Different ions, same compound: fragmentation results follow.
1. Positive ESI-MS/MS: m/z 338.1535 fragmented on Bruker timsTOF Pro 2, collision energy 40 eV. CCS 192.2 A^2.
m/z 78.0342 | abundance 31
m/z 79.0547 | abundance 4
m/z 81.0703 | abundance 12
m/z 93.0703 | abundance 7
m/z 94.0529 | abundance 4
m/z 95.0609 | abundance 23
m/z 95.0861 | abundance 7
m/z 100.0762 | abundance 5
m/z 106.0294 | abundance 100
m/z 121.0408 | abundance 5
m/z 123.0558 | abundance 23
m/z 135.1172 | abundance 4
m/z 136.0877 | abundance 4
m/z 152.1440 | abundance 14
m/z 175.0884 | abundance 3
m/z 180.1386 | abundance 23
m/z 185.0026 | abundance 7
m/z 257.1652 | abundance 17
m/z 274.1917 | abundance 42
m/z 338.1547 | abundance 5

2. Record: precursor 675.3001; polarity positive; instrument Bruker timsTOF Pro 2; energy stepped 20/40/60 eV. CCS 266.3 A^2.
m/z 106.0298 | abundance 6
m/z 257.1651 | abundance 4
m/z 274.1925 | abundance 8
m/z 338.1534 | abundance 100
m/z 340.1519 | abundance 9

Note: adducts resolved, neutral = 337.1462 from 338.1535 as [M+H]+; 337.1464 from 675.3001 as [2M+H]+.
{"formula": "C16H23N3O3S", "fragments": "from the [M+H]+ precursor, 257.1652 C16H21N2O+; 180.1386 C11H18NO+; 152.1440 C10H18N+; 106.0294 C6H4NO+; 78.0342 C5H4N+", "smiles": "NS(=O)(=O)c1cc(C(=O)N2CCC(CC3CCCC3)C2)ccn1"}
